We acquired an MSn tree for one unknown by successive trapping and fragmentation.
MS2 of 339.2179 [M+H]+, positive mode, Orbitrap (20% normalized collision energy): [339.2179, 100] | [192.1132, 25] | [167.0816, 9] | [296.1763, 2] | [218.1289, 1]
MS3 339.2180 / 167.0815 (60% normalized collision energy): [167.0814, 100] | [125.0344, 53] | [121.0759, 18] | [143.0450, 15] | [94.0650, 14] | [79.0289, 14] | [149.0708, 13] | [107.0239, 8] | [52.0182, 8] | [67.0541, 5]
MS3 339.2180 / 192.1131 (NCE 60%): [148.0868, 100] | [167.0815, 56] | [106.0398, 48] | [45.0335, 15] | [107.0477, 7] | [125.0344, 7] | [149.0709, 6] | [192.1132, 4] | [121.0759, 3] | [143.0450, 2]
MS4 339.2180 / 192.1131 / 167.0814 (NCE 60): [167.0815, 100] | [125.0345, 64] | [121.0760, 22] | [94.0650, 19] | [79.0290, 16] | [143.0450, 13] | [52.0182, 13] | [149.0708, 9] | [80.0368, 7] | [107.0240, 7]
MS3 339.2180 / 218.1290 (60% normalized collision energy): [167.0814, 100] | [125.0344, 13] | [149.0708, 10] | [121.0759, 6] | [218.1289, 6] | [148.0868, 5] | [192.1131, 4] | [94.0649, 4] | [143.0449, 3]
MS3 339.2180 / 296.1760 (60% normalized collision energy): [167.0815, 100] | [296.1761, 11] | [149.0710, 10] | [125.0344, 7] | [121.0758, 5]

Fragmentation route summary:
C20H27N4O+, minus C10H13N gives C10H14N3O+
C20H27N4O+, minus C8H11N gives C12H16N3O+
C20H27N4O+, minus C2H5N gives C18H22N3O+
FORMULA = C20H26N4O
SMILES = Cc1cccc(N2CCN(C(=O)c3cn4c(n3)CCCC4)CC2)c1C
NAME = 1-(2,3-DIMETHYLPHENYL)-4-{5H,6H,7H,8H-IMIDAZO[1,2-A]PYRIDINE-2-CARBONYL}PIPERAZINE
